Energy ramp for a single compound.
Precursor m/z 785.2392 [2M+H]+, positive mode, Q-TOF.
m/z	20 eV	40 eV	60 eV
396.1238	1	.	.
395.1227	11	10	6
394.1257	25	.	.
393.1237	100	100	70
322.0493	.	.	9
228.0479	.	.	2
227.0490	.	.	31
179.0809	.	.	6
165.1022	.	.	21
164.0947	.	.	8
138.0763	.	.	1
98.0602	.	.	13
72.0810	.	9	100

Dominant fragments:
165.1022 C9H13N2O+, 98.0602 C5H8NO+, 72.0810 C4H10N+
Molecular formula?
C17H20N4O5S
Compound:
N-(4-ethyl-3-nitrophenyl)-5-(pyrrolidine-1-carbonyl)-1H-pyrrole-3-sulfonamide
SMILES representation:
CCc1ccc(NS(=O)(=O)c2c[nH]c(C(=O)N3CCCC3)c2)cc1[N+](=O)[O-]
